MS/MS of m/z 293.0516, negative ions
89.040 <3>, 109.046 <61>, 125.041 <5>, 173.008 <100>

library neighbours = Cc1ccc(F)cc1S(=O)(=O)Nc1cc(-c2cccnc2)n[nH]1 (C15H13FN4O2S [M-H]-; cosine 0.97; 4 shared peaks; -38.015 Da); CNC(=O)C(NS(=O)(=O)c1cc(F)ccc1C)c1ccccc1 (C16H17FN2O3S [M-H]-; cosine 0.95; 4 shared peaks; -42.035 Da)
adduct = [M-H]-
neutral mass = 294.0587
formula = C12H11FN4O2S
precursor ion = C12H10FN4O2S-
rdbe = 9
smiles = Cc1cc(F)cc(S(=O)(=O)Nc2cnn(CC#N)c2)c1
name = N-[1-(cyanomethyl)-1H-pyrazol-4-yl]-3-fluoro-5-methylbenzene-1-sulfonamide
instrument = Bruker timsTOF Pro 2
collision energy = 40 eV
ccs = 164.0
